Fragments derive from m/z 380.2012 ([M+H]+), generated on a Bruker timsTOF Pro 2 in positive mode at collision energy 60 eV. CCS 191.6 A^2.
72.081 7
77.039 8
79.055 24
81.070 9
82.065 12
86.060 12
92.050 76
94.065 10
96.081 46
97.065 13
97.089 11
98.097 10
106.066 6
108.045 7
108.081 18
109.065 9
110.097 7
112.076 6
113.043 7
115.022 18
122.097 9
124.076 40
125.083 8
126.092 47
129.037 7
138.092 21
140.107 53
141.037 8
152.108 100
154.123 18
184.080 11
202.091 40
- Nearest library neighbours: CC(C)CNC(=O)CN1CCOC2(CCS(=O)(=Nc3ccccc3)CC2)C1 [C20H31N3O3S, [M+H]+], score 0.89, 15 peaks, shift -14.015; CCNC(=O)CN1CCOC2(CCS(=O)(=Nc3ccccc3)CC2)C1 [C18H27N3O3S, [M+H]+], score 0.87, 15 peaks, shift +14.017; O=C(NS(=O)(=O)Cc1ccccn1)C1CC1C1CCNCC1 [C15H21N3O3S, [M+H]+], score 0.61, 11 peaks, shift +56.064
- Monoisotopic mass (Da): 379.1930
- Elemental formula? C19H29N3O3S
- Structural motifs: amide, tertiary amine, benzene ring, morpholine
- Structure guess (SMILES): CCN(C)C(=O)CN1CCOC2(CCS(=O)(=Nc3ccccc3)CC2)C1
